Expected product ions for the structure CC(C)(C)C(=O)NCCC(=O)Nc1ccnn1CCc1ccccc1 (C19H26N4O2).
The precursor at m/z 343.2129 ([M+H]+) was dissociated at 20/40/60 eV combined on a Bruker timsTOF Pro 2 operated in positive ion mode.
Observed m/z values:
<5%:
259.156 / 120.056 / 85.065 / 84.056 / 72.045
5-30%:
242.129 / 156.102 / 114.092 / 103.055 / 79.055 / 77.039
>30%:
343.214 / 188.119 / 105.070
CCS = 184.8
